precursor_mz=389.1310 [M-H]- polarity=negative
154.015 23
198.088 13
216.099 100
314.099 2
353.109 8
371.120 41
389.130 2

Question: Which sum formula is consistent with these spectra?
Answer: C14H22N4O9
Question: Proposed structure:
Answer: CC(N)C(=O)NC(CCC(=O)O)C(=O)NC(CC(=O)O)C(=O)NCC(=O)O
Question: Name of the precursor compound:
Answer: Epitalon
Question: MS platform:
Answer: Orbitrap ID-X
Question: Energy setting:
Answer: 20% (normalized)
